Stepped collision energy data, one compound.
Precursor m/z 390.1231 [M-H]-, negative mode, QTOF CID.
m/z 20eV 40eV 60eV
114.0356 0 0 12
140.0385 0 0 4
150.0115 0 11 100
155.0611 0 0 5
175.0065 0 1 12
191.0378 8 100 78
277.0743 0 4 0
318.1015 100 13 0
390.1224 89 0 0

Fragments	318.1015 C16H17ClN3O2-; 191.0378 C10H8ClN2-; 175.0065 C9H4ClN2-
Formula	C19H22ClN3O4
Smiles	c1cc(Cl)ccc1-n1cc(C(=O)N(CCC(=O)O)C2CCOCC2)c(C)n1
Name	3-{1-[1-(4-chlorophenyl)-3-methyl-1H-pyrazol-4-yl]-N-(oxan-4-yl)formamido}propanoic acid
